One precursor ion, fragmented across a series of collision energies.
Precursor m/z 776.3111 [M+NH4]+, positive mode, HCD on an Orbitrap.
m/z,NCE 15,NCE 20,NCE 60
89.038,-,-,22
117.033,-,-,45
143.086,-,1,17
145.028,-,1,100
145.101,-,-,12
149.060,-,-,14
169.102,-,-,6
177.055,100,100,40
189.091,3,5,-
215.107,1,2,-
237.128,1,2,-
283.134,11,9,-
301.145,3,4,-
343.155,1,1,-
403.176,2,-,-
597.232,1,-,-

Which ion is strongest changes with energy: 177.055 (C10H9O3+) at the low end, 145.028 (C9H5O2+) at the high end.
Question: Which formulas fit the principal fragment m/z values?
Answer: 283.134 C18H19O3+; 177.055 C10H9O3+; 149.060 C9H9O2+; 145.101 C11H13+; 145.028 C9H5O2+; 143.086 C11H11+; 117.033 C8H5O+; 89.038 C7H5+
Question: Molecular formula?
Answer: C38H46O16
Question: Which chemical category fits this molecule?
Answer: Organic oxygen compounds > Organooxygen compounds > Carbohydrates and carbohydrate conjugates
Question: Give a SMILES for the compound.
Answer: COc1cc(C=CC(=O)OC2CC(OC(C)=O)C(OC(C)=O)C3C2CCC2C(=O)OC(c4ccoc4)CC23C)ccc1OC1OC(CO)C(O)C(O)C1O
